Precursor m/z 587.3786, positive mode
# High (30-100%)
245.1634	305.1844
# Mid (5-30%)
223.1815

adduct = [2M+Na]+
neutral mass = 282.1943
formula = C15H26N2O3
fragments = 305.1844 C15H26N2NaO3+, 245.1634 C13H22N2NaO+, 223.1815 C13H23N2O+
smiles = COC(=O)C1(C)CCCN1C1CCCN(C(C)C)C1=O
instrument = Bruker timsTOF Pro 2
collision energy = 60 eV
ccs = 231.8
